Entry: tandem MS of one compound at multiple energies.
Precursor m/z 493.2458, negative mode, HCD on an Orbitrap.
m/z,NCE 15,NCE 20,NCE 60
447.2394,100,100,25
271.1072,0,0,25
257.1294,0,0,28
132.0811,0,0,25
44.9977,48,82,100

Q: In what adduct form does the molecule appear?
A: [M+HCOO]-
Q: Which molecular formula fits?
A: C26H32N4O3
Q: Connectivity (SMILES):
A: Cc1cccc(N2CCN(C(=O)C3CC(=O)N(c4cccc(NC(=O)C(C)C)c4)C3)CC2)c1
Q: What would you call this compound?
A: 2-METHYL-N-(3-{4-[4-(3-METHYLPHENYL)PIPERAZINE-1-CARBONYL]-2-OXOPYRROLIDIN-1-YL}PHENYL)PROPANAMIDE
